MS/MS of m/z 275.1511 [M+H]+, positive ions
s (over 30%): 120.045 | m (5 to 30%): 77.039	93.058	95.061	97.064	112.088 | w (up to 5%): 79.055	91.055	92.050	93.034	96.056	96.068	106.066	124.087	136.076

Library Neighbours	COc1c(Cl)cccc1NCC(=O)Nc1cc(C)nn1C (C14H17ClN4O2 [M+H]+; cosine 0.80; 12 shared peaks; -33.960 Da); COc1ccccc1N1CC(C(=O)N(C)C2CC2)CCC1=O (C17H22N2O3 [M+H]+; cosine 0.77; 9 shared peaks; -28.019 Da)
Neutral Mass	274.1430
Formula	C14H18N4O2
Smiles	COc1ccccc1NCC(=O)Nc1cc(C)nn1C
Instrument	Bruker timsTOF Pro 2
Collision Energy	60 eV
Ccs	168.1
